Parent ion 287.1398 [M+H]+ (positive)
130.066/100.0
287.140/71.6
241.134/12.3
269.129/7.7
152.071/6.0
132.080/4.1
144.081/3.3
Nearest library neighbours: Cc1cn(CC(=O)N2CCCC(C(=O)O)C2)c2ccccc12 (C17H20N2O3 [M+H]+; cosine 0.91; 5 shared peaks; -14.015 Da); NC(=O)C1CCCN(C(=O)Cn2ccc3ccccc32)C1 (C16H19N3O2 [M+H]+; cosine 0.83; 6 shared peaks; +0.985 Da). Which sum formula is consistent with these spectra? C16H18N2O3. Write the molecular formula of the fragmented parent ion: C16H19N2O3+. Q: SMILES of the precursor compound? O=C(O)C1CCCN(C(=O)Cn2ccc3ccccc32)C1. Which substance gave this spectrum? 1-[2-(1H-indol-1-yl)acetyl]piperidine-3-carboxylic acid. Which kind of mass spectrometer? Bruker timsTOF Pro 2. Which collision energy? 20 eV. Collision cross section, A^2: 164.4.
